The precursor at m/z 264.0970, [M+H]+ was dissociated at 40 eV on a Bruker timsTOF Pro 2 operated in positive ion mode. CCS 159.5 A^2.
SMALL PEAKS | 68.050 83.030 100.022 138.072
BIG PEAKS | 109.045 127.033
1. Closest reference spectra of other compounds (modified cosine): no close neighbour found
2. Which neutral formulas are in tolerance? C8H17F3NO3P (-0.3 ppm), C13H14FN3S (+1.8 ppm), C12H13N3O4 (-3.4 ppm), C7H16F3N3O2S (-6.9 ppm); 20 CHNOPSFCl formulas within 10 ppm
3. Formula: C13H14FN3S
4. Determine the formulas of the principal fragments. 138.072 C8H9FN+; 127.033 C5H7N2S+; 109.045 C7H6F+
5. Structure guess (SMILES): n1nc(C2CC2)sc1CNCc1ccccc1F
